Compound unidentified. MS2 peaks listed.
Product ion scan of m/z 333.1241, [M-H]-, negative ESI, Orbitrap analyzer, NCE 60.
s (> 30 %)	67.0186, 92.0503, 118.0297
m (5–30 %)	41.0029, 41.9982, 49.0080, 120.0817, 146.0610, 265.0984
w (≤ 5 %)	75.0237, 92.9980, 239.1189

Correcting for [M-H]-, the parent compound comes out at 333.1241 + 1.0073 = 334.1314 Da.
Mass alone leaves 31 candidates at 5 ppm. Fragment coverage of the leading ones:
C10H16F2N8O3 +0.1 ppm, 100%
C12H22N4O5S +0.9 ppm, 100%
C20H18N2O3 -1.1 ppm, 100%
Equal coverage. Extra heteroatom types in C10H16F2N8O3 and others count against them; C20H18N2O3 stands (-1.1 ppm, RDBE 13).
Fragment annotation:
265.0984 C16H13N2O2-, loss of C4H4O
146.0610 C9H8NO-, loss of C11H9NO2
118.0297 C7H4NO-, loss of C13H13NO2
92.0503 C6H6N-, loss of C14H11NO3
67.0186 C4H3O-, loss of C16H14N2O2
49.0080 C4H-, loss of C16H16N2O3
41.9982 CNO-, loss of C19H17NO2; cyanate
Structural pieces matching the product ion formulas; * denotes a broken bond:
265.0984 *C(=O)Nc1ccc(C(=O)Nc2cc(C)cc(C)c2)cc1
146.0610 *C(=O)Nc1cc(C)cc(C)c1
92.0503 *Nc1ccc(*)cc1
67.0186 *c1ccco1
Taken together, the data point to c1(NC(=O)c2ccco2)ccc(C(=O)Nc2cc(C)cc(C)c2)cc1 (C20H18N2O3).
